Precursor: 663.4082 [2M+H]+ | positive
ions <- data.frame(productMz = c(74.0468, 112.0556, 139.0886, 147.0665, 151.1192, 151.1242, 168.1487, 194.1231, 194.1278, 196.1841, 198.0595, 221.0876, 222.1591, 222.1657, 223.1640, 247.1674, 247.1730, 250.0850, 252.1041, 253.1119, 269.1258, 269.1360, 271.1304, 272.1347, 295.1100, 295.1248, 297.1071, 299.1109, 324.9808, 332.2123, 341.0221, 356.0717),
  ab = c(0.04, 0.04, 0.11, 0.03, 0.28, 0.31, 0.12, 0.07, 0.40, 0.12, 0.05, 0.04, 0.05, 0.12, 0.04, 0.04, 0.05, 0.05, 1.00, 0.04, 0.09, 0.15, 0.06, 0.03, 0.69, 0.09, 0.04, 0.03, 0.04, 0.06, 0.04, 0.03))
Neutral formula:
C17H25N5O2
Fragment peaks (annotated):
151.1242 C9H15N2+; 139.0886 C7H11N2O+
Deduced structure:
CCOc1ncccc1NC(=O)NC(C)Cc1c(C)nn(C)c1C
Instrument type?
Bruker timsTOF Pro 2
Energy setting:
60 eV
CCS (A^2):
241.0
